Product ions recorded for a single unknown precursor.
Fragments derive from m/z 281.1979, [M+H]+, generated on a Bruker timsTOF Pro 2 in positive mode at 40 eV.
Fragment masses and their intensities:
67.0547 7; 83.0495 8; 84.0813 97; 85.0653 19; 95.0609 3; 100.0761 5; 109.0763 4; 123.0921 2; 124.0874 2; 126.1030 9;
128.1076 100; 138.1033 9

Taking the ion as [M+H]+, the neutral mass is 281.1979 - 1.0073 = 280.1906 Da.
Formula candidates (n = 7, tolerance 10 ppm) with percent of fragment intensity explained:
C11H25FN4O3 -1.6 ppm, 87%
C14H24N4O2 +2.5 ppm, 100%
C12H29N2O3P -3.4 ppm, 91%
C9H25ClN8 +5.5 ppm, 83%
C11H28N4O2S -9.5 ppm, 83%
The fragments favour C14H24N4O2 (+2.5 ppm; RDBE 5).
Candidate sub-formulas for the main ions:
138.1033 C7H12N3+, loss of C7H13NO2
128.1076 C7H14NO+, loss of C7H11N3O
126.1030 C6H12N3+, loss of C8H13NO2
85.0653 C5H9O+, loss of C9H16N4O
84.0813 C5H10N+, loss of C9H15N3O2
83.0495 C5H7O+, loss of C9H18N4O
67.0547 C5H7+, loss of C9H18N4O2
Record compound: 2-{methyl[(oxolan-2-yl)methyl]amino}-N-(1,3,5-trimethyl-1H-pyrazol-4-yl)acetamide [C14H24N4O2] Cc1nn(C)c(C)c1NC(=O)CN(C)CC1CCCO1
